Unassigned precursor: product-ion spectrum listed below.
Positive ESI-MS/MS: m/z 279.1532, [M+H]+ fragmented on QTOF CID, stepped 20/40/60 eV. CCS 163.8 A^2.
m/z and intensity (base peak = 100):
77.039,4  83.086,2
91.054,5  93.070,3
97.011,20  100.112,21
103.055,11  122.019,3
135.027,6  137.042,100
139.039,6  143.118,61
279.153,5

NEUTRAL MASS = 278.1453
PRECURSOR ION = C15H23N2OS+
FRAGMENTS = 143.118 C7H15N2O+, 137.042 C8H9S+, 135.027 C8H7S+, 100.112 C6H14N+, 97.011 C5H5S+
FORMULA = C15H22N2OS
RDBE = 6
GROUPS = urea, thiophene
SMILES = CCC1(CNC(=O)NC2CCCc3sccc32)CC1
